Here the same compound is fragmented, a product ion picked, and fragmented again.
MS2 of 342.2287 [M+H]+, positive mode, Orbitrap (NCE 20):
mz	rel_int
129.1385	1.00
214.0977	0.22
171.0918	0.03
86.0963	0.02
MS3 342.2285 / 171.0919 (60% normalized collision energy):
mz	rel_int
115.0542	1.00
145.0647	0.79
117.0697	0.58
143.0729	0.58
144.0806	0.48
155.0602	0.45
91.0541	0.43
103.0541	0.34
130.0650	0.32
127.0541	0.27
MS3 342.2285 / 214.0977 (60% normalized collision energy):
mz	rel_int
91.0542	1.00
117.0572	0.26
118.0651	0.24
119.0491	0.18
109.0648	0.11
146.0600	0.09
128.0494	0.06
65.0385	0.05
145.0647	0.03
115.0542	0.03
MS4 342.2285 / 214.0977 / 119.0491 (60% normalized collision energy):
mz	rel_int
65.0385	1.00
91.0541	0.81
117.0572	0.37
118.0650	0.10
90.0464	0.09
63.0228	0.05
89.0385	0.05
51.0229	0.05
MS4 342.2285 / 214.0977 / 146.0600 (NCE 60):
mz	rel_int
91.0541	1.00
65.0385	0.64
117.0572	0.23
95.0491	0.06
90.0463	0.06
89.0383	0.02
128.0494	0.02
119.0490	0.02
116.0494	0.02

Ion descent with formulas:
C19H28N5O+, minus C8H17N3O gives C11H11N2+
C19H28N5O+, minus C7H16N2 gives C12H12N3O+, minus C4H5N3 gives C8H7O+
C19H28N5O+, minus C7H16N2 gives C12H12N3O+, minus C3H4N2 gives C9H8NO+
FORMULA	C19H27N5O
SMILES	c1cnn(Cc2ccccc2CNC(=O)N2CCCNC(C)(C)C2)c1
